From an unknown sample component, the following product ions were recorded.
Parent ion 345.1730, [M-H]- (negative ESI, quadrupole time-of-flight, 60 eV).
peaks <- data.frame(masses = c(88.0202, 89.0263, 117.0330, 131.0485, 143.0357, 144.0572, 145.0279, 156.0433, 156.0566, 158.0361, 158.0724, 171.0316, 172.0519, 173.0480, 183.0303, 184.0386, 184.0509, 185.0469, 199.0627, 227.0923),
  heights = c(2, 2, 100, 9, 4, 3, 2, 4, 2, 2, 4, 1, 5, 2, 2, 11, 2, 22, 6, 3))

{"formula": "C21H22N4O", "groups": "amide, benzene ring, pyridine, pyrazole", "smiles": "Cc1ccccc1C1CC(N(C(=O)c2cnc3[nH]ncc3c2)C2CC2)C1", "name": "N-cyclopropyl-N-[3-(2-methylphenyl)cyclobutyl]-1H-pyrazolo[3,4-b]pyridine-5-carboxamide"}
